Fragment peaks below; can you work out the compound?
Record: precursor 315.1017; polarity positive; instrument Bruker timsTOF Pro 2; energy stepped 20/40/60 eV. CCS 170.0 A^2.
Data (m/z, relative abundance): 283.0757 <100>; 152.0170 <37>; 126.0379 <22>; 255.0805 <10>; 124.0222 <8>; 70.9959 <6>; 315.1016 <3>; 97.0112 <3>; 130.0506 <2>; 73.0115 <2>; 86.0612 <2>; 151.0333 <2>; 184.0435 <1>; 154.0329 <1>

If [M+H]+ is correct, the neutral compound is 315.1017 - 1.0073 = 314.0944 Da.
61 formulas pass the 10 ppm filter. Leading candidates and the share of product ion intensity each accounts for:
C12H24FO2PS2 +1.5 ppm, 58%
C11H12F2N6O3 +1.7 ppm, 58%
C13H18N2O5S +2.5 ppm, 95%
C11H20F2N2O2S2 +3.2 ppm, 69%
We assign C13H18N2O5S, which fits the MS/MS peaks best (+2.5 ppm; RDBE = 6).
The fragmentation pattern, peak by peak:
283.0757 C12H15N2O4S+, loss of methanol (CH4O)
255.0805 C11H15N2O3S+, loss of C2H4O2
152.0170 C7H6NOS+, loss of C6H13NO4
126.0379 C6H8NS+, loss of C7H11NO5
124.0222 C6H6NS+, loss of C7H13NO5
Rough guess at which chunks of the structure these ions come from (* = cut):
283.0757 *C(C)c1nc(C)c(C(=O)N2CCOC(C(=O)O)C2)s1
152.0170 *C(=O)c1sc(C(*)C)nc1C
126.0379 *c1sc(C(*)C)nc1C
124.0222 *c1sc(C(*)C)nc1C
We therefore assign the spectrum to COC(C)c1nc(C)c(C(=O)N2CCOC(C(=O)O)C2)s1, a compound of formula C13H18N2O5S.
